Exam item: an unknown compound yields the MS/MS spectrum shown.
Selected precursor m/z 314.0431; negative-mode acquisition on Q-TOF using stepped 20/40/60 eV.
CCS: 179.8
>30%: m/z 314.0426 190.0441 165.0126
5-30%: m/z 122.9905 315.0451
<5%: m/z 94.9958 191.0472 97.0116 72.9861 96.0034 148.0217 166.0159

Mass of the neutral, [M-H]- basis: 314.0431 + 1.0073 = 315.0504 Da
10 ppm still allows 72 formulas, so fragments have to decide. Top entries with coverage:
C10H16F2NO4PS -0.6 ppm, 95%
C15H13N3OS2 +1.2 ppm, 95%
C8H10F4N5O2P -1.4 ppm, 95%
C12H11F2N3O3S +4.6 ppm, 95%
Candidate C15H13N3OS2 preferred (+1.2 ppm, RDBE 11); candidates such as C8H10F4N5O2P achieve the same coverage only with more heteroatom kinds.
Reading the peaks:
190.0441 C9H8N3S-, loss of C6H4OS
122.9905 C6H3OS-, loss of C9H9N3S
97.0116 C5H5S-, loss of C10H7N3OS
94.9958 C5H3S-, loss of C10H9N3OS
Explained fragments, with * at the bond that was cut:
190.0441 *Nc1nnc(Cc2ccccc2)s1
122.9905 *C(=O)Cc1cccs1
97.0116 *Cc1cccs1
94.9958 *Cc1cccs1
Assigned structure O=C(Cc1cccs1)Nc1nnc(Cc2ccccc2)s1; molecular formula C15H13N3OS2.
